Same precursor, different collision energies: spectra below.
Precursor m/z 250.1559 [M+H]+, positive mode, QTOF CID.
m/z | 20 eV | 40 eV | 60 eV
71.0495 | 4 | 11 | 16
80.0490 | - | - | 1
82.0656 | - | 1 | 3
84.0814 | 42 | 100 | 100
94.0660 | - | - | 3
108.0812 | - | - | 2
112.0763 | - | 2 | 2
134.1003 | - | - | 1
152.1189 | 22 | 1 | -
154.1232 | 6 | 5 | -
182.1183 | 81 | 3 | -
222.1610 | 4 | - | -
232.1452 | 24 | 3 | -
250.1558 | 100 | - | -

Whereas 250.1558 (C13H20N3O2+) is the most intense fragment under gentle conditions, 84.0814 (C5H10N+) prevails under harsh ones.
1. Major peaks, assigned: 232.1452 C13H18N3O+; 182.1183 C10H16NO2+; 152.1189 C8H14N3+; 84.0814 C5H10N+; 71.0495 C4H7O+
2. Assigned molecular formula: C13H19N3O2
3. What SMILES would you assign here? O=C(C1CCCO1)N1CCCC(n2cccn2)C1
